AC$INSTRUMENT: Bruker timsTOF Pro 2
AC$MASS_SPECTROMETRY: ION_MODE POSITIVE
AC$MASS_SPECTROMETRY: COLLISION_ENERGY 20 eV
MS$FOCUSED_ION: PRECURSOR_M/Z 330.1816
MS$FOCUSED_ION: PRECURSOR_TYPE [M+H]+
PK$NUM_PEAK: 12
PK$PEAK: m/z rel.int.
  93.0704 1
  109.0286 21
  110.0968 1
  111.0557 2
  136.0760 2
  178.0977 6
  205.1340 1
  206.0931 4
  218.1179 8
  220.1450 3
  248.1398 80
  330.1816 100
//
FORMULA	C18H23N3O3
GROUPS	amide; pyrrolidine; furan
SMILES	Cc1ccoc1C(=O)N1CC2CCCC2(c2nc(C(C)C)no2)C1
NAME	5-[(3aS,6aS)-2-(3-methylfuran-2-carbonyl)-octahydrocyclopenta[c]pyrrol-3a-yl]-3-(propan-2-yl)-1,2,4-oxadiazole
